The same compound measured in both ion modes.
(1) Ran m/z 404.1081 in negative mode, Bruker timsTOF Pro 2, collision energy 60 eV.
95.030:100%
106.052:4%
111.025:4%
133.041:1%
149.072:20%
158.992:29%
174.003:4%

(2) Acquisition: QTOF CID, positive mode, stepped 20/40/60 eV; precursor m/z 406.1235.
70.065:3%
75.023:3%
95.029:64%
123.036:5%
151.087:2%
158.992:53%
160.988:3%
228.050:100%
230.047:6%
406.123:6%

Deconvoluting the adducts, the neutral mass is 405.1154 from 404.1081 as [M-H]-; 405.1162 from 406.1235 as [M+H]+.
{"formula": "C19H20FN3O4S", "fragments": "from the [M+H]+ precursor, 228.050 C10H11FNO2S+; 158.992 C6H4FO2S+; 95.029 C6H4F+; 75.023 C6H3+", "smiles": "CC(=O)Nc1ccc(NC(=O)C2CCCN2S(=O)(=O)c2ccc(F)cc2)cc1", "name": "N-(4-acetamidophenyl)-1-(4-fluorobenzenesulfonyl)pyrrolidine-2-carboxamide"}
